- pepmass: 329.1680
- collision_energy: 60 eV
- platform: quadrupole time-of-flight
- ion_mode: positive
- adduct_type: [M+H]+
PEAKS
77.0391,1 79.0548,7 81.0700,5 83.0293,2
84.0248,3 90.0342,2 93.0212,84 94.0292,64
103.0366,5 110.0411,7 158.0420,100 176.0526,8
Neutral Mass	328.1598
Precursor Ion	C16H23F2N2O3+
Formula	C16H22F2N2O3
Rdbe	6
Groups	amide; pyridine
Smiles	CC1CC(CCNC(=O)c2cccc(OCC(F)F)n2)CCO1
